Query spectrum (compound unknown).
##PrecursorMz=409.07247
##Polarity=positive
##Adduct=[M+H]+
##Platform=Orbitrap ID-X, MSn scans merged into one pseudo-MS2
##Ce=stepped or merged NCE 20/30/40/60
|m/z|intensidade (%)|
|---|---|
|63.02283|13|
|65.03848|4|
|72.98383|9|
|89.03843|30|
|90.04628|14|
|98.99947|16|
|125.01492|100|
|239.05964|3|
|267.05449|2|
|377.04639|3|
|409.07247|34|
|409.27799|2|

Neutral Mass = 408.0659
Precursor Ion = C17H18ClN4O4S+
Fragments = 377.04639 C16H14ClN4O3S+, 125.01492 C7H6Cl+, 90.04628 C7H6+, 89.03843 C7H5+
Neutral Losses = CH4O (methanol) to 377.04639
Diagnostic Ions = 125.01492 = chlorobenzyl
Formula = C17H17ClN4O4S
Rdbe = 11
Groups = ester, methoxy, thioether, benzene ring, imidazole, pyrimidine, aryl chloride
Smiles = COC(=O)C(C)Sc1nc2c(c(=O)[nH]c(=O)n2C)n1Cc1ccccc1Cl
